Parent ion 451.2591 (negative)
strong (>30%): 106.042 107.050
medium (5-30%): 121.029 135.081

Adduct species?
[M-H]-
Neutral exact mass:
452.2675
Predicted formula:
C27H36N2O4
Annotated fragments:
135.081 C9H11O-; 121.029 C7H5O2-; 107.050 C7H7O-; 106.042 C7H6O-
Q: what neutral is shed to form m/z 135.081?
C18H24N2O3
Classification:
Organoheterocyclic compounds > Piperidines > Phenylpiperidines
Biosynthesis-based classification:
Terpenoids / Diterpenoids / Abietane diterpenoids
What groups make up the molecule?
carboxylic acid; amide; aniline nitrogen; benzene ring; piperidine
Identify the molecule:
Repaglinide
SMILES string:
c1(CC(=O)NC(CC(C)C)c2ccccc2N2CCCCC2)ccc(C(=O)O)c(OCC)c1
MS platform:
Orbitrap ID-X
Collision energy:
60% (normalized)
